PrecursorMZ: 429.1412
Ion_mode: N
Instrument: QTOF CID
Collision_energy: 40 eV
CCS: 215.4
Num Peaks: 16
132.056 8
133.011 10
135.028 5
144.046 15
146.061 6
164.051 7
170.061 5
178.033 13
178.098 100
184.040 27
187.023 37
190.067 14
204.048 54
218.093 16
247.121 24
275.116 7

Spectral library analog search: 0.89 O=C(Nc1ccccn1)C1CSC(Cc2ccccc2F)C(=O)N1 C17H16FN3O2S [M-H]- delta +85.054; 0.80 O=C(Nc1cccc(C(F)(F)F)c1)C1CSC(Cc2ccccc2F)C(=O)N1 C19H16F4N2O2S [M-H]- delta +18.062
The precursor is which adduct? [M-H]-
Empirical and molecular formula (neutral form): C21H23FN4O3S
Precursor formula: C21H22FN4O3S-
Product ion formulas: 204.048 C11H10NOS-, 187.023 C11H7OS-, 178.098 C9H12N3O-
Name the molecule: 6-[(2-fluorophenyl)methyl]-N-[5-(morpholin-4-yl)pyridin-2-yl]-5-oxothiomorpholine-3-carboxamide
Annotated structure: O=C(Nc1ccc(N2CCOCC2)cn1)C1CSC(Cc2ccccc2F)C(=O)N1
